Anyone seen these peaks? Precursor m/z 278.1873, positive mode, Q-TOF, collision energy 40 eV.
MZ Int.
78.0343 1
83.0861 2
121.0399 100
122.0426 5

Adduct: [M+H]+
Formula: C15H23N3O2
Rdbe: 6
Groups: methoxy, urea, pyridine
Smiles: N(C(=O)N(CCOC)C1CCCC1C)c1cccnc1
